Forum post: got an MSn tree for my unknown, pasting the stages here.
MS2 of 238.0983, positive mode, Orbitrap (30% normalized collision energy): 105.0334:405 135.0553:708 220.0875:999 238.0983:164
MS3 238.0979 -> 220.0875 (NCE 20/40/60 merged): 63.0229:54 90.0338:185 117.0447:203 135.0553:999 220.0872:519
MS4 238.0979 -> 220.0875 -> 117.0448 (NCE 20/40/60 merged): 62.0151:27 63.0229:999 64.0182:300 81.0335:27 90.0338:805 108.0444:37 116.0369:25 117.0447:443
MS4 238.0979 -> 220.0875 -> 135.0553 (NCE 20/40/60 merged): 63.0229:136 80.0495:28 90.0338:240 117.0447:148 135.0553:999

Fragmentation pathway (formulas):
C14H12N3O+ -(H2O)-> C14H10N3+ -(C7H5N)-> C7H5N2+
adduct: [M+H]+
formula: C14H11N3O
name: OAC1
smiles: O=C(Nc1cc2cc[nH]c2cn1)c1ccccc1
